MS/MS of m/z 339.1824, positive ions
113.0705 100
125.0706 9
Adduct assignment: [M+H]+. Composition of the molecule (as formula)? C19H22N4O2. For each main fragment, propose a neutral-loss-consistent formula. 125.0706 C6H9N2O+, 113.0705 C5H9N2O+. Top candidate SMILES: c1ccc2c(C(C)NC(=O)NCc3cn(C)nc3OC)cccc2c1. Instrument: Orbitrap ID-X. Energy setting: NCE 20%.
